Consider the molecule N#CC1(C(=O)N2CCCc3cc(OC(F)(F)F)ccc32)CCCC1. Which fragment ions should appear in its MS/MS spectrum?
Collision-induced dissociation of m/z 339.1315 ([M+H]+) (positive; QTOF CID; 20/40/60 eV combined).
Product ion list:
s [above 30% of base peak] | 322.106 [C17H15F3NO2+], 339.132 [C17H18F3N2O2+]
m [5-30%] | 202.048 [C9H7F3NO+], 215.045 [C9H6F3N2O+], 216.027 [C9H5F3NO2+], 216.063 [C10H9F3NO+], 244.058 [C11H9F3NO2+], 297.085 [C14H12F3N2O2+]
Collision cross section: 174.8
